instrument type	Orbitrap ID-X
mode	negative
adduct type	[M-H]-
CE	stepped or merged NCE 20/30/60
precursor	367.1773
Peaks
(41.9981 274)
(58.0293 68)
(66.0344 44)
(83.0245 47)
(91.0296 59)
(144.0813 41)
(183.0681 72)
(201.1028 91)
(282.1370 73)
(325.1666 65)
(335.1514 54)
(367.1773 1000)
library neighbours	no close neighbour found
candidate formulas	C20H24N4O3 (-0.7 ppm), C16H28F3N2O2P (+1.4 ppm), C13H30ClN6O2P (-2.9 ppm), C14H30Cl2N6O (-3.4 ppm); 28 CHNOPSFCl formulas within 5 ppm
formula	C20H24N4O3
smiles	CCc1cccc2c(CC(=O)N3CC(OC)CC3c3nnc(C)o3)c[nH]c12
